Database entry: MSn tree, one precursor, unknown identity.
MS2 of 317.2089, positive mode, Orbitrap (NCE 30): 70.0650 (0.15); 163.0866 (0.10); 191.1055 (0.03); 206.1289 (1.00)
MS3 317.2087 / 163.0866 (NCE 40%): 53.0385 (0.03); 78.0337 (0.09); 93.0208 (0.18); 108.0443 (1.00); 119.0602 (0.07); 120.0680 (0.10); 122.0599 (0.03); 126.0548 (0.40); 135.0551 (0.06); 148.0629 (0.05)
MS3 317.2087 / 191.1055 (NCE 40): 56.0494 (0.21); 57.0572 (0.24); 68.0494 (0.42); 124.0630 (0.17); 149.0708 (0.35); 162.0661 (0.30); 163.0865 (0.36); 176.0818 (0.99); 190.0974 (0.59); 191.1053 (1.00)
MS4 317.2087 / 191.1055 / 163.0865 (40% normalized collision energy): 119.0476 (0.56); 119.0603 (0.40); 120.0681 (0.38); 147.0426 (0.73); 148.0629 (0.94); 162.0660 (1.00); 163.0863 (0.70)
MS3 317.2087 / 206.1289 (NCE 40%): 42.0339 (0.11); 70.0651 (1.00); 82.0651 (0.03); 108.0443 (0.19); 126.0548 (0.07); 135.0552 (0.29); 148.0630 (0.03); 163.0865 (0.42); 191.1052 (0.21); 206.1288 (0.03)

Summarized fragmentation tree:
C16H25N6O+, minus C7H14N4 gives C9H11N2O+
C16H25N6O+, minus C6H12N3 gives C10H13N3O+, minus CH2N gives C9H11N2O+
C16H25N6O+, minus C5H9N3 gives C11H16N3O+
{"adduct": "[M+H]+", "formula": "C16H24N6O", "smiles": "CCn1c(C)nnc1CN1CCN(c2cncc(OC)c2)CC1"}
